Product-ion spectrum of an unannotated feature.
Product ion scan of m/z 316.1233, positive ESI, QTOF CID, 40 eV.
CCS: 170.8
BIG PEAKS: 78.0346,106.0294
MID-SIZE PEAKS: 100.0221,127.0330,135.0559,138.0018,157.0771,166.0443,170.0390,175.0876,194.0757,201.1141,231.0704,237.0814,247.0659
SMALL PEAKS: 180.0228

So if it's [M+H]+, the molecule itself is 316.1233 - 1.0073 = 315.1160 Da.
Q: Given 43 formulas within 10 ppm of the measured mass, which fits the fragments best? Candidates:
C12H18FN5O2S -1.6 ppm, 90%
C15H17N5OS +2.0 ppm, 100%
C14H19ClFN3O2 +3.3 ppm, 87%
C13H19FN3O3P +3.9 ppm, 91%
C12H15F2N5O3 +5.5 ppm, 89%
Scoring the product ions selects C15H17N5OS (mass error +2.0 ppm, RDBE 10).
With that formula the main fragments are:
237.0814 C10H13N4OS+, loss of C5H5N
194.0757 C9H12N3S+, loss of C6H6N2O
175.0876 C10H11N2O+, loss of C5H7N3S
166.0443 C7H8N3S+, loss of C8H10N2O
157.0771 C10H9N2+, loss of C5H9N3OS
135.0559 C7H7N2O+, loss of C8H11N3S
127.0330 C5H7N2S+, loss of C10H11N3O
106.0294 C6H4NO+, loss of C9H14N4S
78.0346 C5H4N+, loss of C10H14N4OS
Substructure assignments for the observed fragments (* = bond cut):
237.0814 *C(=O)N1CCC(Nc2nc(C3CC3)ns2)C1
194.0757 *CCC(C*)Nc1nc(C2CC2)ns1
175.0876 *C1CCN(C(=O)c2ccccn2)C1
127.0330 *c1nc(C2CC2)ns1
We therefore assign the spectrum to O=C(c1ccccn1)N1CCC(Nc2nc(C3CC3)ns2)C1, a compound of formula C15H17N5OS.
